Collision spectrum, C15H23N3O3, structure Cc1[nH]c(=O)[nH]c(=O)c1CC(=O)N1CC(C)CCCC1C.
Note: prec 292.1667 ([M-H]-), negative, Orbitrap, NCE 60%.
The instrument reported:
peak_mz = [41.9981, 94.0293, 120.0323, 122.0243, 138.0427]
abundance = [1.000, 0.070, 0.051, 0.044, 0.078]
label = ["CNO-", "", "C6H4N2O-", "C6H4NO2-", "C6H6N2O2-"]
